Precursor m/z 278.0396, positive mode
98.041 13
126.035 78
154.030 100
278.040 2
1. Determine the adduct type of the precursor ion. [M+H]+
2. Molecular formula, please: C12H8FN3O2S
3. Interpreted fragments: 126.035 C6H5FNO+, 98.041 C5H5FN+
4. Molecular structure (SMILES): c1c(F)ccc(=O)n1Cc1nc(-c2ccsc2)no1
5. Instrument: Bruker timsTOF Pro 2
6. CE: 20 eV
7. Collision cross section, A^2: 158.3
